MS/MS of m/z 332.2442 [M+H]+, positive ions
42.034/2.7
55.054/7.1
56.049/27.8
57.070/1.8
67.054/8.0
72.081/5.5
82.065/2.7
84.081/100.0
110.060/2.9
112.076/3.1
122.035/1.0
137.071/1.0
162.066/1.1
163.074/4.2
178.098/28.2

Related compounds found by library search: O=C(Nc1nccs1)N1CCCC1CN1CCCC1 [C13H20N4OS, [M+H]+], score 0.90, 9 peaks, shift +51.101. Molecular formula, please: C18H29N5O. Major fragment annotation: 178.098 C9H12N3O+; 84.081 C5H10N+; 56.049 C3H6N+. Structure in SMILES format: c1(C(C)(C)C)ncc(NC(=O)N2CCCC(N3CCCC3)C2)cn1. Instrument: Orbitrap ID-X. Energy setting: NCE 60.
